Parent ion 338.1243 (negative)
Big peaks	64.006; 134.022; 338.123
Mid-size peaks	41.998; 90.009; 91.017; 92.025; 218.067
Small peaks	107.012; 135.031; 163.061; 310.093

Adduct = [M-H]-
Candidate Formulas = C17H20ClF2N3 (+0.6 ppm), C13H21F3N3O2P (-2.3 ppm), C17H17N5O3 (-4.6 ppm); 25 CHNOPSFCl formulas within 5 ppm
Formula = C17H17N5O3
Precursor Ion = C17H16N5O3-
Diagnostic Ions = 41.998 = cyanate
Smiles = N(Cc1nnc2c(OCC)nccn12)C(=O)c1ccc(C(C)=O)cc1
Instrument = Orbitrap ID-X, MSn scans merged into one pseudo-MS2
Collision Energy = merged NCE 20/30/40/60
